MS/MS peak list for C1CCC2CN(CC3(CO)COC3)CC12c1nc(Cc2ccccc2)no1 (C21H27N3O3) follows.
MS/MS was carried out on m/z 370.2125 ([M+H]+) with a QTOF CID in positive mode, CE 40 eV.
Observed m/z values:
strong (>30%): 91.054 [C7H7+] 370.213 [C21H28N3O3+] 124.113 [C8H14N+] 208.134 [C12H18NO2+]
medium (5-30%): 282.161 [C17H20N3O+] 152.107 [C9H14NO+] 130.086 [C6H12NO2+] 122.097 [C8H12N+]
